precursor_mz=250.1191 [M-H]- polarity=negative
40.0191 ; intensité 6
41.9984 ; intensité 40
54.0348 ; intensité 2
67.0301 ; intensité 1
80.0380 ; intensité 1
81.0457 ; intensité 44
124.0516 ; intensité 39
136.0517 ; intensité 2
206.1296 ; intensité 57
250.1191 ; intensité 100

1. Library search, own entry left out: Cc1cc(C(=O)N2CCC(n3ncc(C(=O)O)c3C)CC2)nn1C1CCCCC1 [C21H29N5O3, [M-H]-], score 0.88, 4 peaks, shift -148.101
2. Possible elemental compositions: C7H18ClN7O (+1.0 ppm), C10H19F2N3S (-1.6 ppm), C12H17N3O3 (-2.4 ppm), C12H20ClF2N (+4.6 ppm)
3. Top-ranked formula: C12H17N3O3
4. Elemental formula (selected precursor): C12H16N3O3-
5. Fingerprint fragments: 41.9984 = cyanate
6. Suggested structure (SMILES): CC1(C(=O)O)CCCN(C(=O)c2cn(C)cn2)C1
7. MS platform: Orbitrap ID-X, MSn scans merged into one pseudo-MS2
8. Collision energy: stepped or merged NCE 20/30/40/60
